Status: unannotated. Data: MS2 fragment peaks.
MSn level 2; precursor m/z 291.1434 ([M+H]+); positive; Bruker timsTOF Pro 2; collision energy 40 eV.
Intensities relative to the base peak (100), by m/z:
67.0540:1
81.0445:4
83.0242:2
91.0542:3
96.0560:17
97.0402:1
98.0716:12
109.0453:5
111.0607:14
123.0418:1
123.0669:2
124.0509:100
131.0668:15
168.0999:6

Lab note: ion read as [M+H]+, so M = 291.1434 - 1.0073 = 290.1361 Da.
Candidates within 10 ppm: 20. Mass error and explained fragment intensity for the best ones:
C12H17F3N4O +2.3 ppm, 100%
C8H19N8O2P -2.5 ppm, 90%
C10H14N10O +3.2 ppm, 90%
C9H18N6O5 +7.8 ppm, 89%
Since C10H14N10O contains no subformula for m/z 111.0607, and C12H17F3N4O yields C7H8F+, the latter is preferred.
best_formula=C12H17F3N4O ppm_error=+2.3 rdbe=5
Interpreting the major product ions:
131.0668 C7H9F2+, loss of C5H9FN4O
124.0509 C5H6N3O+, loss of C7H12F3N
111.0607 C7H8F+, loss of C5H10F2N4O
98.0716 C4H8N3+, loss of C8H10F3NO
96.0560 C4H6N3+, loss of C8H12F3NO
Substructures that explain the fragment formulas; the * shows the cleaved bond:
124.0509 *C(=O)Nc1ccn(C)n1
98.0716 *Nc1ccn(C)n1
96.0560 *Nc1ccn(C)n1
Formula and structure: C12H17F3N4O; Cn1ccc(NC(=O)NC(C2CCCC2)C(F)(F)F)n1
